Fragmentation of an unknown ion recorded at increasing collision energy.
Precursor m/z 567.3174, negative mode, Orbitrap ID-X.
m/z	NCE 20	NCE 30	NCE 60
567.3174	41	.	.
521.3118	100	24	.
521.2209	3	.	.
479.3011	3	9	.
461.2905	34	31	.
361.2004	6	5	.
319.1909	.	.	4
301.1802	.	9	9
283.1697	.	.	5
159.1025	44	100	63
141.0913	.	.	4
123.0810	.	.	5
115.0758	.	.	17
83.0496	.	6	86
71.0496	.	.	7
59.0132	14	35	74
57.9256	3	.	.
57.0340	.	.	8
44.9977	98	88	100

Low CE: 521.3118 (C29H45O8-) most intense. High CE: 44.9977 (CHO2-) most intense.
adduct	[M+HCOO]-
fragments	521.3118 C29H45O8-, 461.2905 C27H41O6-, 159.1025 C8H15O3-, 115.0758 C6H11O2-, 83.0496 C5H7O-, 59.0132 C2H3O2-, 44.9977 CHO2-
formula	C29H46O8
np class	Terpenoids > Steroids > Ecdysteroids
name	2-O-Acetyl-20-hydroxyecdysone
smiles	CC(=O)OC1CC2(C)C(CC1O)C(=O)C=C1C2CCC2(C)C(C(C)(O)C(O)CCC(C)(C)O)CCC12O
main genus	Rhaponticum
